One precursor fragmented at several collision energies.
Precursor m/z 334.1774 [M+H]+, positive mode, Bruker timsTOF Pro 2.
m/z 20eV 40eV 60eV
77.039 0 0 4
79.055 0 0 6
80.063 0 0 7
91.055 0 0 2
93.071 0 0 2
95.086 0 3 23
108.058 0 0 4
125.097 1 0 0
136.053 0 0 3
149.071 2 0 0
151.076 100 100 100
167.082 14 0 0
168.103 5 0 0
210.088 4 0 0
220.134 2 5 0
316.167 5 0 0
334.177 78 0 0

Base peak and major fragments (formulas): 167.082 C8H11N2O2+; 151.076 C9H11O2+; 95.086 C7H11+. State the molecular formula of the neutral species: C17H23N3O4. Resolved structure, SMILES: CCc1cc(C(=O)NC2COCC2Oc2cnn(C)c2)oc1CC.
